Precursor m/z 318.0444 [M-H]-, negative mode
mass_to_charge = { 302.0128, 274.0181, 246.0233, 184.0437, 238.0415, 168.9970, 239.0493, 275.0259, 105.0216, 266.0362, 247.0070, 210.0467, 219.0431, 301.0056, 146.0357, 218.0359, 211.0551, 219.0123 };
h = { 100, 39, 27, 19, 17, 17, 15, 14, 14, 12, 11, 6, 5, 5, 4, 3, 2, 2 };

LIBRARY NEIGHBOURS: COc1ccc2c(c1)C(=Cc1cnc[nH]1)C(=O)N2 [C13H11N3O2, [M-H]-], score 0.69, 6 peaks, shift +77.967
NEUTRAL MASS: 319.0524
FORMULA: C15H11ClFN3O2
PRECURSOR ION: C15H10ClFN3O2-
CLASS: Organoheterocyclic compounds > Diazanaphthalenes > Benzodiazines
SMILES: COc1cc2ncnc(Nc3ccc(F)c(Cl)c3)c2cc1O
INSTRUMENT: Orbitrap ID-X
COLLISION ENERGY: NCE 60%
